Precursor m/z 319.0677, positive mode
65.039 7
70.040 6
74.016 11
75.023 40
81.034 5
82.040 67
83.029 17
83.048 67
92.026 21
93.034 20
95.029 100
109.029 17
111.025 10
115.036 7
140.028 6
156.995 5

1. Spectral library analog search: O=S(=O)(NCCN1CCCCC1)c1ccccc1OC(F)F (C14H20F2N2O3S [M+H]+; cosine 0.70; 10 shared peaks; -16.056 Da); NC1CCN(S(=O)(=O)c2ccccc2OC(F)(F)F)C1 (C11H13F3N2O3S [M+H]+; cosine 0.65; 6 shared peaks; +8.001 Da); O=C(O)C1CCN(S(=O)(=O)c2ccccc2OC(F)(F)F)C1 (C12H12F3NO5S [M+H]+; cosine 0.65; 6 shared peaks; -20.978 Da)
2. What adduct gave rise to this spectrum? [M+H]+
3. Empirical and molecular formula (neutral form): C11H12F2N4O3S
4. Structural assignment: CN(Cc1nnc[nH]1)S(=O)(=O)c1ccccc1OC(F)F
5. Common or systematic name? 2-(difluoromethoxy)-N-methyl-N-[(4H-1,2,4-triazol-3-yl)methyl]benzene-1-sulfonamide
6. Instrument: Bruker timsTOF Pro 2
7. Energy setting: 60 eV
8. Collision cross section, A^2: 162.8
